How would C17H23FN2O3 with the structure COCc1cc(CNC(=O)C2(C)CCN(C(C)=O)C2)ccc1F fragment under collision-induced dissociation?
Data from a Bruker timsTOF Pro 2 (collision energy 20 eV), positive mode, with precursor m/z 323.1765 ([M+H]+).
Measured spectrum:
123.0613	3	C8H8F+
153.0719	4	C9H10FO+
220.1142	2	C13H15FNO+
249.1403	13	C14H18FN2O+
291.1513	100	C16H20FN2O2+
323.1772	7	C17H24FN2O3+
Collision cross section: 164.8
